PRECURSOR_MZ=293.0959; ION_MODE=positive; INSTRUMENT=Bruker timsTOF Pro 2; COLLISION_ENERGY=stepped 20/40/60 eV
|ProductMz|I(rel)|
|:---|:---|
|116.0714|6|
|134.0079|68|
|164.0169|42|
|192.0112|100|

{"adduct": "[M+H]+", "neutral_mass": "292.0882", "formula": "C14H16N2O3S", "fragments": "192.0112 C9H6NO2S+, 164.0169 C8H6NOS+, 134.0079 C7H4NS+", "groups": "amide, pyridine, thiophene", "smiles": "O=C(Cn1ccc2sccc2c1=O)NC1CCOCC1"}
